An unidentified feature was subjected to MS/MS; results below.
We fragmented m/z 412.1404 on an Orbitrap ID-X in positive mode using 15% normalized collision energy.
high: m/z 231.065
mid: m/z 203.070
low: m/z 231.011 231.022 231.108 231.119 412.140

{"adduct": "[M+H]+", "formula": "C22H21NO7", "name": "EiM07-29502", "smiles": "Cc1cc(O)c2c(C)c(CC(=O)NC(Cc3ccc(O)cc3)C(=O)O)c(=O)oc2c1"}
